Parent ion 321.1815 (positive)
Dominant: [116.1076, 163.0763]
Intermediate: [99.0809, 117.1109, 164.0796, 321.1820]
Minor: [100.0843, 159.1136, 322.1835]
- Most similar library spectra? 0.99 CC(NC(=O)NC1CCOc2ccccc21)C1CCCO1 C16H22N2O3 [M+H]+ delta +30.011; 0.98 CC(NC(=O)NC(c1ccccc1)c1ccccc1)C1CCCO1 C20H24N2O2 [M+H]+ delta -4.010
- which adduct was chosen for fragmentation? [M+H]+
- Formula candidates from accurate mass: C17H24N2O4 (+1.9 ppm), C17H27ClF2O (+7.4 ppm), C8H23F3N8S (+7.4 ppm), C14H28N2O4S (-8.6 ppm); 26 CHNOPSFCl formulas within 10 ppm
- Molecular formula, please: C17H24N2O4
- Exercise: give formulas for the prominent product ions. 163.0763 C10H11O2+, 116.1076 C6H14NO+, 99.0809 C6H11O+
- SMILES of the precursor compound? CC(NC(=O)NC(C)C1CCCO1)c1ccc2c(c1)OCCO2
- Title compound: 1-[1-(2,3-dihydro-1,4-benzodioxin-6-yl)ethyl]-3-[1-(oxolan-2-yl)ethyl]urea
- MS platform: Bruker timsTOF Pro 2
- Which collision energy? 20 eV
- CCS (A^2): 173.6
